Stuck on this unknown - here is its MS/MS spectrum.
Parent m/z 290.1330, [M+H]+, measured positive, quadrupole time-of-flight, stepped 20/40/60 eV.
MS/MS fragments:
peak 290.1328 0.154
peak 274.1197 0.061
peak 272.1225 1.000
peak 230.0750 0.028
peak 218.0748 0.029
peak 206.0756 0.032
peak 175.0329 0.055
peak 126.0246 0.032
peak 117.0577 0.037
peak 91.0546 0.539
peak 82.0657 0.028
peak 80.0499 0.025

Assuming [M+H]+, subtracting the adduct gives 290.1330 - 1.0073 = 289.1257 Da for the neutral.
Neutral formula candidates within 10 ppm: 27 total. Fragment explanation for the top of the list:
C15H19N3OS +2.9 ppm, 97%
C14H21ClFNO2 +4.3 ppm, 93%
C13H21FNO3P +4.9 ppm, 92%
The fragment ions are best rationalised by C15H19N3OS (delta +2.9 ppm, RDBE 8).
Key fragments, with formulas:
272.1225 C15H18N3S+, loss of water (H2O)
206.0756 C10H12N3S+, loss of C5H8O
175.0329 C9H7N2S+, loss of C6H13NO
126.0246 C5H6N2S+, loss of C10H14NO
91.0546 C7H7+, loss of C8H13N3OS; benzyl/tropylium
Observed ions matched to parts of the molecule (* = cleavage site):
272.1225 *C(CN(C)c1nnc(Cc2ccccc2)s1)C1CC1
206.0756 *N(C)c1nnc(Cc2ccccc2)s1
175.0329 *c1nnc(Cc2ccccc2)s1
91.0546 *Cc1ccccc1
The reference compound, CN(CC(O)C1CC1)c1nnc(Cc2ccccc2)s1, has the formula C15H19N3OS.
